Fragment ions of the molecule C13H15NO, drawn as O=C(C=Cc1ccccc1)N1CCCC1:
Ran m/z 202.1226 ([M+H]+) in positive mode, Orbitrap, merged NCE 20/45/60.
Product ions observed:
30-100%: 103.054,131.049,202.123 | 5-30%: 55.054,72.080,98.060 | 0-5%: 95.049
